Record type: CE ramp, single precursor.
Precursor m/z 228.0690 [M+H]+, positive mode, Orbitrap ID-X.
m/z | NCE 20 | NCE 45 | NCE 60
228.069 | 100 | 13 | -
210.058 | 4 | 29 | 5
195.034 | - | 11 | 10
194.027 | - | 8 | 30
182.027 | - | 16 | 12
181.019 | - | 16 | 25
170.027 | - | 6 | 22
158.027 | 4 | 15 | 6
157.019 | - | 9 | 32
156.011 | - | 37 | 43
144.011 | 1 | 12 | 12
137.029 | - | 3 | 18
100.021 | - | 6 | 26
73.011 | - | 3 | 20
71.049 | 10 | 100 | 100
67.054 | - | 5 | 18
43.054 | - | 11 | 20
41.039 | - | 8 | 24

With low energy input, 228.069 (C10H14NO3S+) is the prominent product ion; with high energy input, 71.049 (C4H7O+) is.
1. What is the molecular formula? C10H13NO3S
2. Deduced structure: Cc1nc(C2CCCOC2)sc1C(=O)O
